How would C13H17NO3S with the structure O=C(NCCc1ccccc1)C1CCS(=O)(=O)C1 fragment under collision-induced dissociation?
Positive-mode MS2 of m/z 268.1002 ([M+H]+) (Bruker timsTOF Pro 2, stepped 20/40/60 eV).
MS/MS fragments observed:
<mz>268.101 147.012 129.002 122.097 105.070 103.055 85.012 84.044 79.055 77.039</mz>
<intensity>42 19 11 18 100 16 5 3 11 9</intensity>
<ann>"C13H18NO3S+" "C5H7O3S+" "C5H5O2S+" "C8H12N+" "C8H9+" "C8H7+" "" "C4H6NO+" "C6H7+" "C6H5+"</ann>
